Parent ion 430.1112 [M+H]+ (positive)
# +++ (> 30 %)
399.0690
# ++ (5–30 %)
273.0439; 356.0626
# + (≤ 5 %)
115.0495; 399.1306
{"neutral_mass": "429.1042", "formula": "C18H19N7O2S2", "fragments": "399.0690 C17H15N6O2S2+; 356.0626 C16H14N5OS2+; 273.0439 C12H9N4O2S+", "smiles": "CNC(=O)NC(=O)CSc1nnc(CSc2ccc(C)nn2)n1-c1ccccc1", "instrument": "Orbitrap ID-X", "collision_energy": "20% (normalized)"}
